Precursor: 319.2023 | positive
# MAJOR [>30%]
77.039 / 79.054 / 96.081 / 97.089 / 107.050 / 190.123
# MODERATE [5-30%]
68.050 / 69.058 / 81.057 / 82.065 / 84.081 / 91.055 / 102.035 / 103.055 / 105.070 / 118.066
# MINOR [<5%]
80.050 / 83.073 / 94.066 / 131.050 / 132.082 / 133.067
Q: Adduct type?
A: [M+H]+
Q: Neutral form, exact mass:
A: 318.1943
Q: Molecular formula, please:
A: C18H26N2O3
Q: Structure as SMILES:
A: O=C(CN1CCCC1COc1ccccc1)NCC1CCCO1
Q: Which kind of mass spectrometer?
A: Bruker timsTOF Pro 2
Q: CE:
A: 60 eV
Q: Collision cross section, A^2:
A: 181.2
